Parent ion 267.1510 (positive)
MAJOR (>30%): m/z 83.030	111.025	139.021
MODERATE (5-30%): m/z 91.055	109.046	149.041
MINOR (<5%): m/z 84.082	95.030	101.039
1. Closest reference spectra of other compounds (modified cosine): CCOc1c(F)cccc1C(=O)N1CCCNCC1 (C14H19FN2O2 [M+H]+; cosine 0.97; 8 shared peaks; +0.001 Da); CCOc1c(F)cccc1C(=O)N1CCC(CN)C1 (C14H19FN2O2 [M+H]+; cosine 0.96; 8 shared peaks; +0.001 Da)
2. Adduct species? [M+H]+
3. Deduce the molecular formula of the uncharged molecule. C14H19FN2O2
4. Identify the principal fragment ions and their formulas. 149.041 C9H6FO+; 139.021 C7H4FO2+; 111.025 C6H4FO+; 109.046 C7H6F+; 84.082 C5H10N+; 83.030 C5H4F+
5. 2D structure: CCOc1c(F)cccc1C(=O)NCC1CCCN1
6. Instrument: Bruker timsTOF Pro 2
7. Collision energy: 60 eV
8. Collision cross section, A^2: 161.5
